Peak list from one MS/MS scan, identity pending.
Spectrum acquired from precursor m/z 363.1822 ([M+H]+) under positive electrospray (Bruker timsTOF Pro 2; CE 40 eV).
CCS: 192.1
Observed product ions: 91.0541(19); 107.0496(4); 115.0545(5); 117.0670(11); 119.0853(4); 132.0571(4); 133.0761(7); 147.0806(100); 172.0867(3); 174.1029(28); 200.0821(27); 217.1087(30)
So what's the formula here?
C21H22N4O2
Structure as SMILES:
C1(NC(=O)c2cnn(-c3ccccn3)c2CC)CCc2c(OC)cccc21
